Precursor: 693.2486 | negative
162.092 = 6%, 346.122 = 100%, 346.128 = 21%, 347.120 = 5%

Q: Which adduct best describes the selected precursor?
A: [2M-H]-
Q: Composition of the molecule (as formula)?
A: C17H18FN3O4
Q: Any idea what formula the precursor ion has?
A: C34H35F2N6O8-
Q: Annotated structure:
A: Cc1c(C(=O)Nc2cc(C(=O)O)ccc2F)cnn1C1CCOCC1
Q: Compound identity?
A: 4-fluoro-3-[5-methyl-1-(oxan-4-yl)-1H-pyrazole-4-amido]benzoic acid
Q: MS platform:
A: Bruker timsTOF Pro 2
Q: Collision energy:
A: 20 eV
Q: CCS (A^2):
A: 257.4
